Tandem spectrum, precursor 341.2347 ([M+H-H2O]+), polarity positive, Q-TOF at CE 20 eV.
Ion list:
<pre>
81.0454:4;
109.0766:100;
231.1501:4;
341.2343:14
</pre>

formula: C20H30N4O2
precursor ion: C20H29N4O+
groups: amide, tertiary amine, piperidine, furan, imidazole
smiles: CC(C)c1occc1C(=O)N(C)CC1CCCN(C)C1c1cncn1C
